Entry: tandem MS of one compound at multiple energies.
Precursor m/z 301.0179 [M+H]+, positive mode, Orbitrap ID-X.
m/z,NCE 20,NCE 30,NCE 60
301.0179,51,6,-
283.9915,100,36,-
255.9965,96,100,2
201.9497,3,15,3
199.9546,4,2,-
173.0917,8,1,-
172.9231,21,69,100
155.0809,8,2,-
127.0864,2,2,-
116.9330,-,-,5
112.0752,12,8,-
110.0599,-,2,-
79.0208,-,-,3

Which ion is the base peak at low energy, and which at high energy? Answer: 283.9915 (C11H11BrNO3+) and 172.9231 (C5H2BrO2+), respectively.
fragments	283.9915 C11H11BrNO3+; 255.9965 C10H11BrNO2+; 201.9497 C6H5BrNO2+; 172.9231 C5H2BrO2+; 112.0752 C6H10NO+
formula	C11H13BrN2O3
smiles	NC(=O)C1CCN(C(=O)c2ccc(Br)o2)CC1
name	1-(5-bromo-2-furoyl)-4-piperidinecarboxamide
